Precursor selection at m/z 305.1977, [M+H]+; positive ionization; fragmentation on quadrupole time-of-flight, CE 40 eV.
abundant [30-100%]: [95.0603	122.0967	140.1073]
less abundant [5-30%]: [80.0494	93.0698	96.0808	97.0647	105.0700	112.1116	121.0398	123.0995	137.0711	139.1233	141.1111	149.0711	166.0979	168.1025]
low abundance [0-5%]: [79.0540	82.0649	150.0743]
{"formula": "C16H24N4O2", "smiles": "O=C(CCC1CCNCC1)NCCC(=O)Nc1cccnc1", "name": "3-(piperidin-4-yl)-N-{2-[(pyridin-3-yl)carbamoyl]ethyl}propanamide"}
